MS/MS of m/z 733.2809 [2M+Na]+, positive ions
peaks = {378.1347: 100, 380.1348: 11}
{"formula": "C17H25NO5S", "instrument": "Bruker timsTOF Pro 2", "collision_energy": "60 eV", "ccs": "260.5"}
